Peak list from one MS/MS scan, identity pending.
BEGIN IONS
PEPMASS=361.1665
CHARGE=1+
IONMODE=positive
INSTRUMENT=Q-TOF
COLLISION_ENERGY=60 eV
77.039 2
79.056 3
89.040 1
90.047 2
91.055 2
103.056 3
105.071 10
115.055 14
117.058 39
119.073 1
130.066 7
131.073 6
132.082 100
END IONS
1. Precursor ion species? [M+H]+
2. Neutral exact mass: 360.1586
3. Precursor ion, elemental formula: C21H21N4O2+
4. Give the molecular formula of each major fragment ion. 132.082 C9H10N+, 130.066 C9H8N+, 117.058 C8H7N+, 115.055 C9H7+, 105.071 C8H9+
5. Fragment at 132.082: C9H10N+
6. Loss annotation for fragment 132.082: C12H11N3O2
7. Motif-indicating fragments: 77.039 = phenyl
8. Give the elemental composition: C21H20N4O2
9. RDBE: 14
10. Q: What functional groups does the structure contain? amide; aniline nitrogen; benzene ring; pyrimidine
11. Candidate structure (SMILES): Cc1cc(Oc2ncccn2)ccc1NC(=O)CN1CCc2ccccc21
